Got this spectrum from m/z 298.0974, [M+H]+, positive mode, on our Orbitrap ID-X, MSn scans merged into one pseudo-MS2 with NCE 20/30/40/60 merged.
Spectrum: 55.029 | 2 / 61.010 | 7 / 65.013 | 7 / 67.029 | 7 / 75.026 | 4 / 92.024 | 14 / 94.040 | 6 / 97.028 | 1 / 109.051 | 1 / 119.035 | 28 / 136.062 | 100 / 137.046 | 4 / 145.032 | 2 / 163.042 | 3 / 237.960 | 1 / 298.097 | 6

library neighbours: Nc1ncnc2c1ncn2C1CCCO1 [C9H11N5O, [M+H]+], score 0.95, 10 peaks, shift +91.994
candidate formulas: C11H15N5O3S (+1.9 ppm), C9H17F2N5S2 (+2.6 ppm), C9H17FN3O5P (+3.8 ppm); 18 CHNOPSFCl formulas within 5 ppm
formula: C11H15N5O3S
class: Nucleosides, nucleotides, and analogues > 5-deoxyribonucleosides > 5-deoxy-5-thionucleosides
np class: Carbohydrates > Nucleosides > Purine nucleos(t)ides
name: 2-(6-aminopurin-9-yl)-5-(methylsulfanylmethyl)oxolane-3,4-diol
smiles: CSCC1OC(n2cnc3c(N)ncnc32)C(O)C1O
reported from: Homo sapiens, Ephedra distachya, Arabidopsis thaliana
